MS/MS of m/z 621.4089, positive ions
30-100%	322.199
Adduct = [2M+Na]+
Formula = C16H29NO4
Instrument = Bruker timsTOF Pro 2
Collision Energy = stepped 20/40/60 eV
Ccs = 247.3
